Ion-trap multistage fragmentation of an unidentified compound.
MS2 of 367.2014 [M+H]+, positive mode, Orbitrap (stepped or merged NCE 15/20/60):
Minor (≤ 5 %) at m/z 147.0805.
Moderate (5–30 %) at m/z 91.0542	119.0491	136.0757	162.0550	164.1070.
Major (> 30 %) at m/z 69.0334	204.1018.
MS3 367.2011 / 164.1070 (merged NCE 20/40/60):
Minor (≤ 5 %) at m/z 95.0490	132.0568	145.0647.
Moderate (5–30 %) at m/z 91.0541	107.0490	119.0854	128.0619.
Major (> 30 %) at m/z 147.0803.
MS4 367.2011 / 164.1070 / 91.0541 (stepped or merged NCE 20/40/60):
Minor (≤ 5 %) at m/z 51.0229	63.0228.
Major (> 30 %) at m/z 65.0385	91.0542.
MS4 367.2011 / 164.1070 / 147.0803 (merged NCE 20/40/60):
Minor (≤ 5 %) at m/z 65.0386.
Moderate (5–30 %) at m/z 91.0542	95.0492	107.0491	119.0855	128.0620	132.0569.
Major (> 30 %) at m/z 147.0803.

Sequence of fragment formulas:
C22H27N2O3+, minus C12H13NO2 gives C10H14NO+, minus C3H7NO gives C7H7+
C22H27N2O3+, minus C12H13NO2 gives C10H14NO+, minus H3N gives C10H11O+
{"formula": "C22H26N2O3", "smiles": "CCC1Oc2cc(C(C)NCCc3ccc4c(c3)CCO4)ccc2NC1=O"}
